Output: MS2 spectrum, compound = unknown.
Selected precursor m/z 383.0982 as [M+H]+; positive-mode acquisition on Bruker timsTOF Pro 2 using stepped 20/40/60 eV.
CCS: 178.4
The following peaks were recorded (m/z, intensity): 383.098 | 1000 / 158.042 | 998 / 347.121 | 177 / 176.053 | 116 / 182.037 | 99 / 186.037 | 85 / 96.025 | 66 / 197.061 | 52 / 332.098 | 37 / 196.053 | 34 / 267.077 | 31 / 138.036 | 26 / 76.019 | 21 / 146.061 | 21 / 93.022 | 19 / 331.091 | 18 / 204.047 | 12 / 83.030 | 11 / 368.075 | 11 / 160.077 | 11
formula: C18H17ClF2N2O3
smiles: COc1ccc(Cl)c2c1N(C(=O)c1cc(OCC(F)F)ccn1)CCC2
name: 5-chloro-1-[4-(2,2-difluoroethoxy)pyridine-2-carbonyl]-8-methoxy-1,2,3,4-tetrahydroquinoline
